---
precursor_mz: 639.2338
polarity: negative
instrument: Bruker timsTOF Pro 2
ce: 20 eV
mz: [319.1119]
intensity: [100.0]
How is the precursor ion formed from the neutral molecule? [2M-H]-
What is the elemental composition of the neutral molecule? C16H20N2O3S
Can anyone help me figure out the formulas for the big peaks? 319.1119 C16H19N2O3S-
